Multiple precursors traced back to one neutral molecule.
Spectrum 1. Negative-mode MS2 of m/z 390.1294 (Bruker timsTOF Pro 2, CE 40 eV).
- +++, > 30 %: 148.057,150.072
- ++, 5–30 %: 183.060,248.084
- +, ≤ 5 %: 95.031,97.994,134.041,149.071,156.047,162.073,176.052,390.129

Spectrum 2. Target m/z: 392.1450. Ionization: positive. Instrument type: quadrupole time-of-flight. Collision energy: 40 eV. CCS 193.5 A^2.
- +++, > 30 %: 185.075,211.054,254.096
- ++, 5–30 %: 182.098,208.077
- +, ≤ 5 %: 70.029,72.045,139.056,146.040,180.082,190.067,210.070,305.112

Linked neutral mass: 391.1367 from 390.1294 as [M-H]-; 391.1377 from 392.1450 as [M+H]+
{"formula": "C19H22FN3O3S", "fragments": "from the [M+H]+ precursor, 211.054 C9H11N2O2S+, 208.077 C11H11FNO2+, 185.075 C8H13N2OS+, 182.098 C10H13FNO+, 72.045 C3H6NO+", "smiles": "O=C(Nc1ncc(C2CCOCC2)s1)N1CCOCC1c1ccc(F)cc1"}
